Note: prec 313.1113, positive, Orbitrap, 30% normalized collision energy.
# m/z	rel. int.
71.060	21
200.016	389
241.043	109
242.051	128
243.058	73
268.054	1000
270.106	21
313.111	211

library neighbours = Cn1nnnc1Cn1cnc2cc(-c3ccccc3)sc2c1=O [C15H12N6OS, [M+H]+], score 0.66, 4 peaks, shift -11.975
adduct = [M+H]+
candidate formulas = C16H16N4OS (-1.5 ppm), C15H20O5S (+2.8 ppm), C8H15ClF2N8O (+4.7 ppm); 23 CHNOPSFCl formulas within 5 ppm
formula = C16H16N4OS
smiles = c1ccccc1-c1cc2c(=O)n(N=CN(C)C)c(C)nc2s1
